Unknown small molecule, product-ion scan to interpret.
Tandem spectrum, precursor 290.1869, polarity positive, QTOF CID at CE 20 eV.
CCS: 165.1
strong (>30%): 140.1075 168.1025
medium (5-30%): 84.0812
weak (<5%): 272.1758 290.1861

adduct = [M+H]+
neutral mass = 289.1790
precursor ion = C16H24N3O2+
fragments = 168.1025 C9H14NO2+, 140.1075 C8H14NO+, 84.0812 C5H10N+
diagnostic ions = 84.0812 = tetrahydropyridinium (piperidine type)
formula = C16H23N3O2
rdbe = 7
groups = amide; pyridine; piperidine
smiles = CCC(=O)N1CCCCC1C(=O)NCc1ncccc1C
